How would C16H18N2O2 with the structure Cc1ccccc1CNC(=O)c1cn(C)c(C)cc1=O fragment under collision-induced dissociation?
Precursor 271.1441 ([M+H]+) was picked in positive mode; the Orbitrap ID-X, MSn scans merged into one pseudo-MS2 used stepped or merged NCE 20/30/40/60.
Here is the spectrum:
large, >30%	105.0697 [C8H9+]
medium, 5-30%	51.0229 77.0385 [C6H5+] 79.0541 [C6H7+] 95.0491 103.0541 [C8H7+] 271.1442 [C16H19N2O2+]
small, <5%	53.0386 167.0816 [C8H11N2O2+]
